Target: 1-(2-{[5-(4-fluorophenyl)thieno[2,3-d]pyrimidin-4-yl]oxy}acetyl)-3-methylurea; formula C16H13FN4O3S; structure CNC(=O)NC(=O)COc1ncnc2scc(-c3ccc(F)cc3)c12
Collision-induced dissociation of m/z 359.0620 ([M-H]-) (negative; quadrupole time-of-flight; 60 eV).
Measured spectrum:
MAJOR (> 30 %): 245.020 [C12H6FN2OS-]	177.018	151.003 | MODERATE (5–30 %): 218.008	202.014	190.013 | MINOR (≤ 5 %): 190.998
Collision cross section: 187.9
